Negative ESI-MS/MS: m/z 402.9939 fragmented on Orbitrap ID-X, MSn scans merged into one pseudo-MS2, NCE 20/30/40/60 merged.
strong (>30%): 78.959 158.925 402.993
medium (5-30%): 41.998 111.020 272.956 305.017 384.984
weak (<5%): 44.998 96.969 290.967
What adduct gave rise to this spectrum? [M-H]-
From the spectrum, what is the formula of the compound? C9H14N2O12P2
Q: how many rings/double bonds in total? 5
Canonical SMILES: O=c1ccn(C2OC(COP(=O)(O)OP(=O)(O)O)C(O)C2O)c(=O)[nH]1
Record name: UDP
Organisms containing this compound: Homo sapiens, Escherichia coli, Caenorhabditis elegans
